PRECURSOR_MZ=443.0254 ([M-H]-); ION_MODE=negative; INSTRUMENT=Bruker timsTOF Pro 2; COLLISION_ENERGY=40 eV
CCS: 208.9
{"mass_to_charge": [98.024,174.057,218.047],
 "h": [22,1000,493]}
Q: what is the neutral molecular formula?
C20H17BrN2O5
Peak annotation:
218.047 C11H8NO4-; 174.057 C10H8NO2-
Please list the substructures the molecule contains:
ester, amide, imide, benzene ring, aryl bromide
Please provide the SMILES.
Cc1cc(Br)ccc1NC(=O)COC(=O)c1ccc(N2C(=O)CCC2=O)cc1
